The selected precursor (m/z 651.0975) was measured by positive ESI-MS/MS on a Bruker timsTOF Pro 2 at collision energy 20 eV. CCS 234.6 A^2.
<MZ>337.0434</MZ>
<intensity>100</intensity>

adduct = [2M+Na]+
formula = C13H12F2N2O3S
